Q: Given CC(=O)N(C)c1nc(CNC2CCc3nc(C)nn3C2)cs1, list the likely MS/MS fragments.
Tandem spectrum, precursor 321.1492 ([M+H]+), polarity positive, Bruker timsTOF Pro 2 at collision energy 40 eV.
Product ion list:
small peaks, 0-5%: 136.088 [C7H10N3+] 130.013 86.006 [C3H4NS+]
mid-size peaks, 5-30%: 169.044 [C7H9N2OS+] 83.061 100.022 [C4H6NS+] 129.025
big peaks, 30-100%: 127.033 [C5H7N2S+] 128.017
Ion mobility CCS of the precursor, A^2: 165.7
